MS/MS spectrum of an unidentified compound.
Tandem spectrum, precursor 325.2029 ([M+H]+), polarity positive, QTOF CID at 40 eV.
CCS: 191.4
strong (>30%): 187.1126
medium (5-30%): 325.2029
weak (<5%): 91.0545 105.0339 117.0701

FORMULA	C19H24N4O
SMILES	C1CCCCC1c1ccc(C(=O)N2CCn3c(C)nnc3C2)cc1
